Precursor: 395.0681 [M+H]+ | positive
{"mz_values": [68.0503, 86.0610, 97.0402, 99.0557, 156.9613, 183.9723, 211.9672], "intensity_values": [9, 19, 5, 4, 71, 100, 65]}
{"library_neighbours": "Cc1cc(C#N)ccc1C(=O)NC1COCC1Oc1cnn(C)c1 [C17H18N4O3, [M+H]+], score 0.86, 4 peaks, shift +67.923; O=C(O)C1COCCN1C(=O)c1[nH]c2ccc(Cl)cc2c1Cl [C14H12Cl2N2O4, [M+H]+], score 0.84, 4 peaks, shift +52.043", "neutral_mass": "394.0599", "candidate_formulas": "C9H14ClF3N6O6 (-1.8 ppm), C17H16Cl2N4O3 (+2.2 ppm), C16H7FN8O4 (+8.6 ppm), C16H15FN4O3S2 (+9.8 ppm); 222 CHNOPSFCl formulas within 10 ppm", "formula": "C17H16Cl2N4O3", "smiles": "c1(C2CC(O)CN2C(=O)c2[nH]c3ccc(Cl)cc3c2Cl)nnc(CC)o1", "instrument": "Bruker timsTOF Pro 2", "collision_energy": "60 eV", "ccs": "191.9"}
